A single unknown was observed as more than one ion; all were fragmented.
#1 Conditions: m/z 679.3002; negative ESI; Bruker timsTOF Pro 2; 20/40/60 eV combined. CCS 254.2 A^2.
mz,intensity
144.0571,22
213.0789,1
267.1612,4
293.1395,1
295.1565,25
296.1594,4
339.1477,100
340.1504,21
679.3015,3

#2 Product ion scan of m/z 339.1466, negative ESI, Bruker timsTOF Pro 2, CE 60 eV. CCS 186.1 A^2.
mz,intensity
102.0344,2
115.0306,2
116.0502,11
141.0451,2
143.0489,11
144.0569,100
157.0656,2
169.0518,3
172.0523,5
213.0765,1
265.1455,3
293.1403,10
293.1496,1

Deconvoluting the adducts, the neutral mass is 340.1537 from 679.3002 as [2M-H]-; 340.1539 from 339.1466 as [M-H]-.
Q: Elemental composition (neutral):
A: C18H20N4O3
Q: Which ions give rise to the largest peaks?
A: from the [M-H]- precursor, 293.1403 C17H17N4O-, 265.1455 C16H17N4-, 172.0523 C9H6N3O-, 144.0569 C8H6N3-
Q: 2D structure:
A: OC(=O)C1CC2CCCCC2N1C(=O)c1ccc(-c2ncn[nH]2)cc1
